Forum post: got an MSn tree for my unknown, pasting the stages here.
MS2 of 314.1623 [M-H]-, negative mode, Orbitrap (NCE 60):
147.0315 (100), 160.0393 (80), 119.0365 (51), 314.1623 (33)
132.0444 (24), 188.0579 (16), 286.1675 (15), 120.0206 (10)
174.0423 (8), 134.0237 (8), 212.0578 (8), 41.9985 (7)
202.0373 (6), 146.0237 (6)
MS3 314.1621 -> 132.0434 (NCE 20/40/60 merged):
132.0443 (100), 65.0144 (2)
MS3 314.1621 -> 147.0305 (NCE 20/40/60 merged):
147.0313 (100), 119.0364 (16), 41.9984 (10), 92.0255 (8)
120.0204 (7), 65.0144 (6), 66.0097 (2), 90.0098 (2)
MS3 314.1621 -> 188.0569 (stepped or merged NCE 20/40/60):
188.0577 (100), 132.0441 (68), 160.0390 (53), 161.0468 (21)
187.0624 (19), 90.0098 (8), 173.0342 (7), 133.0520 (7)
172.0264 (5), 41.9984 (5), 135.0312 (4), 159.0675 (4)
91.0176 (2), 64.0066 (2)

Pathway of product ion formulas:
C16H20N5O2- -(C10H16NO2)-> C6H4N4-
C16H20N5O2- -(C10H17NO)-> C6H3N4O-
C16H20N5O2- -(C8H14O)-> C8H6N5O-
{"formula": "C16H21N5O2", "smiles": "CC(C)(C)C1CCN(C(=O)c2nc3cncnc3[nH]c2=O)CC1"}
